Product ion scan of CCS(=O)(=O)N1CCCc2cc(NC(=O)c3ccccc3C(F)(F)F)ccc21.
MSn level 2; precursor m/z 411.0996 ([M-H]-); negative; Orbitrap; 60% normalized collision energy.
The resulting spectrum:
63.962 100
64.970 6
93.001 88
145.026 13
171.056 3
